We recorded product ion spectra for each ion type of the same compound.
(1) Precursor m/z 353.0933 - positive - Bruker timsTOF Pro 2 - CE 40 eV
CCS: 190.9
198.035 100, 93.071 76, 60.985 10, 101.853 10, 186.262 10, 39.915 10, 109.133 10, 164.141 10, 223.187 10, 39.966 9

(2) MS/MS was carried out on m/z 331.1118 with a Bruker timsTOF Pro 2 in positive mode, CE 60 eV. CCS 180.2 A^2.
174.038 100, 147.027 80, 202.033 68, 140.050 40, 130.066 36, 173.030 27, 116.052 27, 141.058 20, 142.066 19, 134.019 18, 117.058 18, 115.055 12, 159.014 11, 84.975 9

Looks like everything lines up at 330.1041 from 353.0933 as [M+Na]+; 330.1045 from 331.1118 as [M+H]+ neutral.
Formula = C17H18N2O3S
Fragments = from the [M+Na]+ precursor, 198.035 C10H9NNaS+, 93.071 C7H9+
Smiles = Cc1ccccc1-c1nc(C(=O)NC2(C(=O)O)CCCC2)cs1
